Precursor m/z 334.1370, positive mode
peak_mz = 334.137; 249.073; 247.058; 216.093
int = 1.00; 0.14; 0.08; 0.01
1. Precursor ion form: [M+H]+
2. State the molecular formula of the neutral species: C20H19N3S
3. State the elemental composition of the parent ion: C20H20N3S+
4. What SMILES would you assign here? c1ccc(Sc2cccc3ccccc23)c(CNC2=NCCN2)c1
5. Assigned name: N-(4,5-dihydro-1H-imidazol-2-yl)-N-[2-(1-naphthylsulfanyl)benzyl]amine
6. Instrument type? Orbitrap ID-X
7. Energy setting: 20% (normalized)
